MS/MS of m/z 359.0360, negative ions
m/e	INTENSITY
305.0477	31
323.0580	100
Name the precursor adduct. [M+Cl]-
Suggest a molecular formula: C18H13ClN2O2
Fragment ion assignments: 323.0580 C18H12ClN2O2-, 305.0477 C18H10ClN2O-
Molecular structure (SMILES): NC(=O)c1ccccc1NC(=O)c1cccc2c(Cl)cccc12
MS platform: Orbitrap ID-X
Energy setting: stepped or merged NCE 20/45/60
